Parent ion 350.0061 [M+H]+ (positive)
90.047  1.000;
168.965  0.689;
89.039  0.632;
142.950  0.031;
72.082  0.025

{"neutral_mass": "348.9983", "formula": "C12H16BrNO4S", "fragments": "168.965 C7H6Br+; 90.047 C7H6+; 89.039 C7H5+", "smiles": "CCCN(CC(=O)O)S(=O)(=O)c1cccc(C)c1Br", "instrument": "Bruker timsTOF Pro 2", "collision_energy": "60 eV", "ccs": "159.1"}
